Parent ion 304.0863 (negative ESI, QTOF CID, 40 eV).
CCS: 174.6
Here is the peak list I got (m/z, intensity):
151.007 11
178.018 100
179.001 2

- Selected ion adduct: [M-H]-
- Molecular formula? C15H16ClN3O2
- What's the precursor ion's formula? C15H15ClN3O2-
- Top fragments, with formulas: 178.018 C8H5ClN3-
- Enter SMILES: O=C(CCC1CCOC1)Nc1ccc2cc(Cl)cnc2n1
- So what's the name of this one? N-(6-chloro-1,8-naphthyridin-2-yl)-3-(oxolan-3-yl)propanamide
